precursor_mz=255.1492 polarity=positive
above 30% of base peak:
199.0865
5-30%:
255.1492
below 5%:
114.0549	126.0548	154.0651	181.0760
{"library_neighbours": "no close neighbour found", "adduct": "[M+H]+", "candidate_formulas": "C16H18N2O (0.0 ppm), C6H16F2N8O (+1.6 ppm), C13H19FN2O2 (-4.5 ppm); 5 CHNOPSFCl formulas within 5 ppm", "formula": "C16H18N2O", "fragments": "199.0865 C12H11N2O+", "rdbe": "9", "groups": "amide, benzene ring, pyridine", "smiles": "CC(C)(C)NC(=O)c1cccc(-c2ccncc2)c1", "instrument": "Orbitrap ID-X", "collision_energy": "NCE 45"}
